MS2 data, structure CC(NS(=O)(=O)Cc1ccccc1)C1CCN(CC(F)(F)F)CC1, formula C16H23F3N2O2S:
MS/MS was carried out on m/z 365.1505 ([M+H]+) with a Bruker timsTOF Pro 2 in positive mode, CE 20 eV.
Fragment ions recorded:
          m/z    Intensität     Zuordnung
      91.0546            42         C7H7+
     192.1003             5     C9H13F3N+
     194.1156            70     C9H15F3N+
     209.1272             3    C9H16F3N2+
     301.1902             9
     365.1512           100 C16H24F3N2O2S+
Collision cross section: 171.2
